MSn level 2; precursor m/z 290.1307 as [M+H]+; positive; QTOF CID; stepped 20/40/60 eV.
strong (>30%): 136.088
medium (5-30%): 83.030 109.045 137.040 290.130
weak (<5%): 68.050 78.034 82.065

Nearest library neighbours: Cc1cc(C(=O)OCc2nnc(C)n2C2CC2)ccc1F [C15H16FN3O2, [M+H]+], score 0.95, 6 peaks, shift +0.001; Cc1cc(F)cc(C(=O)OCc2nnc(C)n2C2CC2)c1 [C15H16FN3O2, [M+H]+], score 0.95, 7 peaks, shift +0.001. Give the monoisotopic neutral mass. 289.1227. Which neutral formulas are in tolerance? C10H19F4N3S (-0.5 ppm), C9H22Cl2FN5 (-0.7 ppm), C15H16FN3O2 (+2.7 ppm), C8H13F2N9O (+8.0 ppm); 25 CHNOPSFCl formulas within 10 ppm. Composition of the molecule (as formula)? C15H16FN3O2. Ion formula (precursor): C15H17FN3O2+. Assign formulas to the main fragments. 137.040 C8H6FO+, 109.045 C7H6F+. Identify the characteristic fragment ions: 109.045 = fluorobenzyl. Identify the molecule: (4-cyclopropyl-5-methyl-4H-1,2,4-triazol-3-yl)methyl 2-fluoro-4-methylbenzoate. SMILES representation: Cc1ccc(C(=O)OCc2nnc(C)n2C2CC2)c(F)c1.
